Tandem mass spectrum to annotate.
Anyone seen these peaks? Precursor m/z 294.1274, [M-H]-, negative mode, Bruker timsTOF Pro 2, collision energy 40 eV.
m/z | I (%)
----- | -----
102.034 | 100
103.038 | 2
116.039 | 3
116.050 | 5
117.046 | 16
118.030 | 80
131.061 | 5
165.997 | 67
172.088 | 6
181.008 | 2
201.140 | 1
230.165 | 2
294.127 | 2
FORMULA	C14H21N3O2S
GROUPS	primary amine, nitrile, sulfonamide, benzene ring
SMILES	CC(C)CC(C)(CN)NS(=O)(=O)c1ccc(C#N)cc1
